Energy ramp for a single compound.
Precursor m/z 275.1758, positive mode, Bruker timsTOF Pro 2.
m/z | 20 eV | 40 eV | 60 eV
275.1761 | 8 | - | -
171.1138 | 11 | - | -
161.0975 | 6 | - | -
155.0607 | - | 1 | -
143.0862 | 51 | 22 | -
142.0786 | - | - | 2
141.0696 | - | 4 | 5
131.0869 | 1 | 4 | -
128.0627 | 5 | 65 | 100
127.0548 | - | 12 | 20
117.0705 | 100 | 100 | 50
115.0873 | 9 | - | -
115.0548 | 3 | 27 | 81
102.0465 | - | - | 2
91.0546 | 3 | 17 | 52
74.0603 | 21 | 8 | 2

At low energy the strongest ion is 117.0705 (C9H9+), but at high energy 128.0627 (C10H8+) outgrows it.
1. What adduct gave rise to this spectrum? [M+H]+
2. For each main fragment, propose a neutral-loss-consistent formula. 171.1138 C8H15N2O2+, 143.0862 C11H11+, 128.0627 C10H8+, 127.0548 C10H7+, 117.0705 C9H9+, 115.0548 C9H7+, 91.0546 C7H7+, 74.0603 C3H8NO+
3. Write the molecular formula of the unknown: C16H22N2O2
4. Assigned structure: C=CC(C)NC(=O)NC1CCOC(c2ccccc2)C1
